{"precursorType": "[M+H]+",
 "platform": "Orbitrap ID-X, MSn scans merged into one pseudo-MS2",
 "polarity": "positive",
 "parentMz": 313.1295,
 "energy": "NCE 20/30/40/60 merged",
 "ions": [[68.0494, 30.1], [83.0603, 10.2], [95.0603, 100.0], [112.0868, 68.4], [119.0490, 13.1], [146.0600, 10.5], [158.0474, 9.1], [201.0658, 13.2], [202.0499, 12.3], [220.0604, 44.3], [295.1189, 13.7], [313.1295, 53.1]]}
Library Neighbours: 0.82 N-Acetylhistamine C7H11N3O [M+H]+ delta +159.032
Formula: C16H16N4O3
Smiles: COc1ccc2c(=O)c(C(=O)NCCc3cnc[nH]3)c[nH]c2c1
